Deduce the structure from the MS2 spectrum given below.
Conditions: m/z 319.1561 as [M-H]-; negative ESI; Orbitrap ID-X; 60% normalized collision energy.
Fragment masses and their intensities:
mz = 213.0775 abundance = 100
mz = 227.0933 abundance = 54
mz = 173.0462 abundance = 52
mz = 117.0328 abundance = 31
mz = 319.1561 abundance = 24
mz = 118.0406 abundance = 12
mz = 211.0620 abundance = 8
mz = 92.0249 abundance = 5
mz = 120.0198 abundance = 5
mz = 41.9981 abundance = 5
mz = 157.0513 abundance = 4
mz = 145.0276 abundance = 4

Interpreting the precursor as [M-H]- gives M = 319.1561 + 1.0073, i.e. 320.1634 Da.
15 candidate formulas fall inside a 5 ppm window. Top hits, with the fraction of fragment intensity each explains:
C19H20N4O -1.0 ppm, 100%
C11H22ClFN8 -1.9 ppm, 90%
C16H21FN4O2 -4.6 ppm, 97%
The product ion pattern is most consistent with C19H20N4O (mass error -1.0 ppm, RDBE 12).
Given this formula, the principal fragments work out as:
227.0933 C12H11N4O-, loss of C7H8
213.0775 C11H9N4O-, loss of C8H10
173.0462 C8H5N4O-, loss of C11H14
118.0406 C6H4N3-, loss of C13H15NO
117.0328 C6H3N3-, loss of C13H16NO
Our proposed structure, CC1CN(C(=O)c2cnc3nc[nH]c3c2)CCC1c1ccccc1, matches the formula C19H20N4O.
